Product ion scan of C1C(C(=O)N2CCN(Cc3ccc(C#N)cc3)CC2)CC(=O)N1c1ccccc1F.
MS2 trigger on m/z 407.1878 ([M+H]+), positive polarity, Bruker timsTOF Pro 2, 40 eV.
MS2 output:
284.1393, 14 / 256.1443, 8 / 213.1024, 4 / 202.1342, 8 / 200.1182, 6 / 178.0668, 9 / 126.0548, 3 / 124.0559, 100 / 116.0496, 11 / 77.0384, 3
Collision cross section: 191.2
